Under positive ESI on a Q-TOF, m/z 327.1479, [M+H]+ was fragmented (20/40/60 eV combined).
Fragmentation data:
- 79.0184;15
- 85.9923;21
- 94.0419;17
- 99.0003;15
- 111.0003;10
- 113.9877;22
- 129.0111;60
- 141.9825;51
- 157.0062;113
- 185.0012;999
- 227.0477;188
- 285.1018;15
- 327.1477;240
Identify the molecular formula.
C16H23ClN2O3
Candidate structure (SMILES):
COc1cc(C(=O)N2CCCNCC2)cc(Cl)c1OC(C)C
